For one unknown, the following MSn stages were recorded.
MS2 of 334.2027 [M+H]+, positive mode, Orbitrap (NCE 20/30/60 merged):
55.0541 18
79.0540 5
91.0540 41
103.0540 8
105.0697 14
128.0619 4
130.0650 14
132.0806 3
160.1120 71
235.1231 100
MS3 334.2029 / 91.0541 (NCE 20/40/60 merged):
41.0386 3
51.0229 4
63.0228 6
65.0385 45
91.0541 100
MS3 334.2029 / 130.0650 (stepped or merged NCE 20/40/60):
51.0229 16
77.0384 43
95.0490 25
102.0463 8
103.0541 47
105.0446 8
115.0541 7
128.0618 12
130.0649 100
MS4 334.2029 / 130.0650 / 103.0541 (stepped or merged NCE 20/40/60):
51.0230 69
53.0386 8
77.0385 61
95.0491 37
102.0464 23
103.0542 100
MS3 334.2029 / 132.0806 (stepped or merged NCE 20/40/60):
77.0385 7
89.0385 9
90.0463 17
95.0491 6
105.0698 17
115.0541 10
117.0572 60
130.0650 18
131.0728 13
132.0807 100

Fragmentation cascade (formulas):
C20H24N5+, minus C13H17N5 gives C7H7+
C20H24N5+, minus C11H16N4 gives C9H8N+, minus CHN gives C8H7+
C20H24N5+, minus C11H14N4 gives C9H10N+
Formula	C20H23N5
Smiles	c1cccc(C=NC(C)(CC)c2nnnn2-c2c(C)cccc2C)c1
Name	N-benzylidene-N-{1-[1-(2,6-dimethylphenyl)-1H-tetraazol-5-yl]-1-methylpropyl}amine
